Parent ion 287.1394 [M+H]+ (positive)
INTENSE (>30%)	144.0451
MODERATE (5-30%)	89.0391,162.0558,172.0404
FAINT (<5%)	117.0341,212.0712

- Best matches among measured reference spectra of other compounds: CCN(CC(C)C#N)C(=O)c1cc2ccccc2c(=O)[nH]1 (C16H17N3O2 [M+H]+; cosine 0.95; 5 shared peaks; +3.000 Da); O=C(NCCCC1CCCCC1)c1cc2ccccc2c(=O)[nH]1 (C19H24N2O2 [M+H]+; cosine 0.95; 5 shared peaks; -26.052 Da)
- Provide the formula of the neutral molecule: C16H18N2O3
- SMILES: c1(=O)[nH]c(C(=O)N2CC(C)OC(C)C2)cc2ccccc12
- Which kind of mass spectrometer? Bruker timsTOF Pro 2
- Energy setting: 40 eV
- Collision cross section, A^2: 166.0
